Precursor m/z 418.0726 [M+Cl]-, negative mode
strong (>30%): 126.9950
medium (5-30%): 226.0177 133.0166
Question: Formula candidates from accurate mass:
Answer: C20H18ClN3O3 (-1.2 ppm), C13H17F4N5O2S (-1.9 ppm), C11H11F6N9 (-2.5 ppm), C12H23FN5O2PS2 (+4.5 ppm); 68 CHNOPSFCl formulas within 5 ppm
Question: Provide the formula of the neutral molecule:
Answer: C20H18ClN3O3
Question: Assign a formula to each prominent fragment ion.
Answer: 126.9950 C6H4ClO-
Question: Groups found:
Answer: amide; benzene ring; aryl chloride
Question: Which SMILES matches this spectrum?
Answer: CCOc1ccc(-c2cccc(NC(=O)COc3ccc(Cl)cc3)c2)nn1
Question: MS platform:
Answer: Orbitrap ID-X
Question: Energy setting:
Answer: NCE 60
